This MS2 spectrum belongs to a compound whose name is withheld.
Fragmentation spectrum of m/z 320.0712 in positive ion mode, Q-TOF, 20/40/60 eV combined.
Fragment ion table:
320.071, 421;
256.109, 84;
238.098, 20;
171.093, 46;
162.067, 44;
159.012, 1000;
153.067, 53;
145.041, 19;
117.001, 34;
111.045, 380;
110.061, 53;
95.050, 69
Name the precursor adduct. [M+H]+
Give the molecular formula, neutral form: C14H13N3O4S
Output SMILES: Cc1cc(S(=O)(=O)Nc2nnc(-c3ccccc3)o2)c(C)o1
